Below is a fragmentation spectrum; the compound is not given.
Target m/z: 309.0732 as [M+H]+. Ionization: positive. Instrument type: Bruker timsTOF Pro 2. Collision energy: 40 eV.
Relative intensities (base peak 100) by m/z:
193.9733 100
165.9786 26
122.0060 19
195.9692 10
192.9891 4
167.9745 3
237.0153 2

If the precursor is [M+H]+, then M = 309.0732 - 1.0073 = 308.0659 Da.
Q: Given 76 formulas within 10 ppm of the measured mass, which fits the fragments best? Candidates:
C10H13FN2O8 +1.1 ppm, 79%
C8H15F3N2O5S +1.8 ppm, 81%
C14H16N2O2S2 +2.0 ppm, 92%
C11H12ClF3N4O +2.4 ppm, 78%
C10H12F3N4O2P +3.0 ppm, 81%
Preferred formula C14H16N2O2S2 -- +2.0 ppm, RDBE 8, strongest fragment support.
Fragments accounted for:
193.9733 C8H4NOS2+, loss of C6H13NO
192.9891 C8H5N2S2+, loss of C6H12O2
165.9786 C7H4NS2+, loss of C7H13NO2
Record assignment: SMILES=CCC1CN(C(=O)c2csc(-c3ccsc3)n2)CCO1; formula=C14H16N2O2S2
